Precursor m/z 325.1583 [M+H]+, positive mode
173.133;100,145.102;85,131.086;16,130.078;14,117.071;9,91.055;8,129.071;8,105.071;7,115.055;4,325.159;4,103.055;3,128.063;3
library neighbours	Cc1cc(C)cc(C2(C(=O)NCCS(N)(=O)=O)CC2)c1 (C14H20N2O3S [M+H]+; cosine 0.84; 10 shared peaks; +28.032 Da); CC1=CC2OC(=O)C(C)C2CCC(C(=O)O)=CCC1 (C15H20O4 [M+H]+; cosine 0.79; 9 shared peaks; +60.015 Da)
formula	C16H24N2O3S
fragments	173.133 C13H17+; 145.102 C11H13+; 131.086 C10H11+
smiles	CC(C)c1ccc(C2(C(=O)NCCS(N)(=O)=O)CCC2)cc1
instrument	Bruker timsTOF Pro 2
collision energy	stepped 20/40/60 eV
ccs	180.7
